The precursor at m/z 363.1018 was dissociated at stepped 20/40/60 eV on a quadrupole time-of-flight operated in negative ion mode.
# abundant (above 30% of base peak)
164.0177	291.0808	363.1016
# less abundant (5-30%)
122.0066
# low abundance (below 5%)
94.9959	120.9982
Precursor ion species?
[M-H]-
Top-ranked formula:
C17H20N2O5S
Which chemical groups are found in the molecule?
carboxylic acid, amide, lactam, thioether, benzene ring
Propose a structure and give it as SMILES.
O=C(O)CCN(C(=O)c1ccc2c(c1)NC(=O)CS2)C1CCOCC1
Any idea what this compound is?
3-[N-(oxan-4-yl)-1-(3-oxo-3,4-dihydro-2H-1,4-benzothiazin-6-yl)formamido]propanoic acid
